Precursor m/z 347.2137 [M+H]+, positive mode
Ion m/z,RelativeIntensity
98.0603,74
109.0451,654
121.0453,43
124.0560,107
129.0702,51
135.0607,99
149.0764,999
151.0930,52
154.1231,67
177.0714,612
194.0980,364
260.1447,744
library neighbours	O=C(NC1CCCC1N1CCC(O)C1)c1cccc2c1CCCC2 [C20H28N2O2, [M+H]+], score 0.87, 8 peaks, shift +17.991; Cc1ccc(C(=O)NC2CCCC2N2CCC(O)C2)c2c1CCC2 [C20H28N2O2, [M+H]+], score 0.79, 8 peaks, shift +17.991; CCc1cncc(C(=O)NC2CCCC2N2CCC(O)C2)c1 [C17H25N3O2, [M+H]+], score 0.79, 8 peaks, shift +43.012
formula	C20H27FN2O2
fragments	260.1447 C16H19FNO+, 149.0764 C10H10F+, 109.0451 C7H6F+
groups	amide, alcohol, tertiary amine, benzene ring, pyrrolidine, aryl fluoride
smiles	O=C(NC1CCCC1N1CCC(O)C1)C1(Cc2ccc(F)cc2)CC1
instrument	Bruker timsTOF Pro 2
collision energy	40 eV
ccs	183.9
